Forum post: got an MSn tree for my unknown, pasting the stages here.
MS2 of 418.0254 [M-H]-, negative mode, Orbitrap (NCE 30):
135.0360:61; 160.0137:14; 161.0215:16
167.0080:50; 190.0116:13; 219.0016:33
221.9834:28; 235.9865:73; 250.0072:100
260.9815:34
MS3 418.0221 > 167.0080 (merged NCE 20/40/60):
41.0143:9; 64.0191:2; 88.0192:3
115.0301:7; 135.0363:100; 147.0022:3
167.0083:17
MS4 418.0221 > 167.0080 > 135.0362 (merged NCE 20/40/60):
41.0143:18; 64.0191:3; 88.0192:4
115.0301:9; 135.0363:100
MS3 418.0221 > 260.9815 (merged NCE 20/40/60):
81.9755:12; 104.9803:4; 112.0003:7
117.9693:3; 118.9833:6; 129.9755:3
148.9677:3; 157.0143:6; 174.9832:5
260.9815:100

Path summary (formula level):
C14H8F4N5O4S- -(C7H4F3N3O4)-> C7H4FN2S- -(S)-> C7H4FN2-
Q: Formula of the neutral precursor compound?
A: C14H9F4N5O4S
Q: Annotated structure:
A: O=[N+]([O-])c1cc(C(F)(F)F)cc([N+](=O)[O-])c1NNC(=S)Nc1ccc(F)cc1
